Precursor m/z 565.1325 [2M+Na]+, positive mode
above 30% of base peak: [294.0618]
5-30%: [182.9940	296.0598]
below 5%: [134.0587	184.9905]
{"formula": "C11H14ClN3O3", "smiles": "Cn1cc(Cl)c(C(=O)NC2CCCC2C(=O)O)n1", "name": "(1S,2R)-2-(4-chloro-1-methyl-1H-pyrazole-3-amido)cyclopentane-1-carboxylic acid", "instrument": "Bruker timsTOF Pro 2", "collision_energy": "40 eV", "ccs": "220.2"}
